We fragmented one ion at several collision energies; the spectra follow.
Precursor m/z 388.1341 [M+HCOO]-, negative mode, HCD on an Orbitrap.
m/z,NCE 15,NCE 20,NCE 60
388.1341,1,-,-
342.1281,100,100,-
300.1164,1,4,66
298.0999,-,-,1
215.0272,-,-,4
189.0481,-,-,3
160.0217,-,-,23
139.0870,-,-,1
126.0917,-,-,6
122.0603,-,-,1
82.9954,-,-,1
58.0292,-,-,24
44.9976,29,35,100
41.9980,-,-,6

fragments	342.1281 C18H20N3O2S-, 300.1164 C16H18N3OS-, 58.0292 C2H4NO-
formula	C18H21N3O2S
smiles	CC(=O)N1CCC(C(=O)NCc2ccnc(-c3cccs3)c2)CC1
